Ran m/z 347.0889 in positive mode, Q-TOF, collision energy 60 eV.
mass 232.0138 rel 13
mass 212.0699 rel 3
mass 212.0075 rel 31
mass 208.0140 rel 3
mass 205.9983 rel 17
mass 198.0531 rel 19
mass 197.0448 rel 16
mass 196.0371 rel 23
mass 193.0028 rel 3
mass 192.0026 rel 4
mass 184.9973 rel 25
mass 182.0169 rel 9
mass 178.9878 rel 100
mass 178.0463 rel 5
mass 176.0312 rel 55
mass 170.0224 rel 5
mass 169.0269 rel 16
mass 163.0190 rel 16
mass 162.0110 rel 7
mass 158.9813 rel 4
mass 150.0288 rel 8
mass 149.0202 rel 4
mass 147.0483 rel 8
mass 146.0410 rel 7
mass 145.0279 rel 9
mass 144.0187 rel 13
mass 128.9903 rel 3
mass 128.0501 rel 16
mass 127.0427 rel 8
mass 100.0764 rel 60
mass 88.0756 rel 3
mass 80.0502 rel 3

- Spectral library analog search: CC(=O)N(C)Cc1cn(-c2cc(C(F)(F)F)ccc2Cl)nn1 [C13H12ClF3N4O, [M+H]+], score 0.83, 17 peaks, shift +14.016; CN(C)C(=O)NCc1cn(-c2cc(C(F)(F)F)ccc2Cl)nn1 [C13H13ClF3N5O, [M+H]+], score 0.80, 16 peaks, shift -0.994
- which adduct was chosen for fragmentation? [M+H]+
- Mass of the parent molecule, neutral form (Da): 346.0808
- Possible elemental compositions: C11H16Cl2N8O (-2.3 ppm), C14H14ClF3N4O (+2.3 ppm), C10H15FN8OS2 (+6.3 ppm), C16H17ClF2O4 (+9.5 ppm), C15H17F2O5P (+10.0 ppm); 109 CHNOPSFCl formulas within 10 ppm
- What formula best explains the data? C14H14ClF3N4O
- Neutral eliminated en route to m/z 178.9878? C7H12N4O
- Which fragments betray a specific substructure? 100.0764 = methylene-morpholinium
- Contained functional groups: tertiary amine; benzene ring; morpholine; trifluoromethyl; aryl chloride
- Structure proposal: FC(F)(F)c1ccc(Cl)c(-n2cc(CN3CCOCC3)nn2)c1
